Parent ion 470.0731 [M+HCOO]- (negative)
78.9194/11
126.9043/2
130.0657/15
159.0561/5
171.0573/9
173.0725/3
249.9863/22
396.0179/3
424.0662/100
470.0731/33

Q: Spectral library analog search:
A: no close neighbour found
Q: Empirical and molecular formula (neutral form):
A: C21H20BrN3O2
Q: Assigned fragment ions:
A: 424.0662 C21H19BrN3O2-; 249.9863 C11H9BrNO-; 130.0657 C9H8N-
Q: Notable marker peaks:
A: 78.9194 = bromide
Q: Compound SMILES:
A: NC(=O)c1cn(CC(=O)N2CCCC2c2cccc(Br)c2)c2ccccc12
Q: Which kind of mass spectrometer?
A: Bruker timsTOF Pro 2
Q: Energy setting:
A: stepped 20/40/60 eV
Q: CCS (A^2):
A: 188.7
